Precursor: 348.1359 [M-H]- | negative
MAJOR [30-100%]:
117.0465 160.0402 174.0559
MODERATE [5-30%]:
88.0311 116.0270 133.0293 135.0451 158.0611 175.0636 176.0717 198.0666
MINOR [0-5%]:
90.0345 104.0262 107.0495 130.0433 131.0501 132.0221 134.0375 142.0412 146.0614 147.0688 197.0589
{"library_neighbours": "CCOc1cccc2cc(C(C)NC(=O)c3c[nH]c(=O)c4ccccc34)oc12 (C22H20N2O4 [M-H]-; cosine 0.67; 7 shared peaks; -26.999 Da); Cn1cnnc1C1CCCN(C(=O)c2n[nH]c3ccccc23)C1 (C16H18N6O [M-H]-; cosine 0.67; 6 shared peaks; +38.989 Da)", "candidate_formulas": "C20H19N3O3 (+1.5 ppm), C15H28ClN3S2 (+5.3 ppm), C14H27ClF3NOS (-6.4 ppm), C20H22ClF2N (+6.6 ppm), C14H24ClN3O5 (+7.8 ppm); 65 CHNOPSFCl formulas within 10 ppm", "formula": "C20H19N3O3", "fragments": "175.0636 C10H9NO2-, 174.0559 C10H8NO2-, 117.0465 C7H5N2-", "name": "N-[1-(7-ethoxy-1-benzofuran-2-yl)ethyl]-1H-indazole-3-carboxamide", "smiles": "CCOc1cccc2cc(C(C)NC(=O)c3n[nH]c4ccccc34)oc12", "instrument": "Bruker timsTOF Pro 2", "collision_energy": "60 eV", "ccs": "187.4"}
